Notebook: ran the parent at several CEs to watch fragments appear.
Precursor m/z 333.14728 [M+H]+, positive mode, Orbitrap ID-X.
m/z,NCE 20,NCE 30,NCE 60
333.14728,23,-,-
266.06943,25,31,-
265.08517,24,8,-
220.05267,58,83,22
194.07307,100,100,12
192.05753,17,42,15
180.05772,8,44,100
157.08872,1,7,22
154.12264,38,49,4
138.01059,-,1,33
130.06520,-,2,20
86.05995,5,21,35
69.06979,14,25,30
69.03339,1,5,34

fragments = 265.08517 C12H14ClN4O+; 86.05995 C4H8NO+; 69.06979 C5H9+; 69.03339 C4H5O+
formula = C17H21ClN4O
smiles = CCCc1c(C(=O)NC2CCCC2)nnn1-c1ccc(Cl)cc1
